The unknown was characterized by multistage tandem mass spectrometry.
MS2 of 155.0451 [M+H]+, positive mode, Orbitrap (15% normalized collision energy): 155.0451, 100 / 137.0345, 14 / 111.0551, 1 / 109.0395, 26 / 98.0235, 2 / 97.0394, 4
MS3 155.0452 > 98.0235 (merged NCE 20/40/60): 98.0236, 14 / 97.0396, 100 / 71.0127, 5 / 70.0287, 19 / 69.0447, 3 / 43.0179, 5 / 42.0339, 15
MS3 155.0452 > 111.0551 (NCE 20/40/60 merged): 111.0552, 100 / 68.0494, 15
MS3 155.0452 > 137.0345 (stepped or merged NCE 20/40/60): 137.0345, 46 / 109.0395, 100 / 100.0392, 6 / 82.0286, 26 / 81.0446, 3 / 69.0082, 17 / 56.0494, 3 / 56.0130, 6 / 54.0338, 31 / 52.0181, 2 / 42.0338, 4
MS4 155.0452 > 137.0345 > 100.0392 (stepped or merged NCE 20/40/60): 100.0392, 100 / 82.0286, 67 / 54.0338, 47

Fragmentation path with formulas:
C6H7N2O3+ -(C2H3NO)-> C4H4NO2+
C6H7N2O3+ -(CO2)-> C5H7N2O+
C6H7N2O3+ -(H2O)-> C6H5N2O2+
Q: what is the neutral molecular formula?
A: C6H6N2O3
Q: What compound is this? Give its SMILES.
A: O=C(O)Cn1cccnc1=O
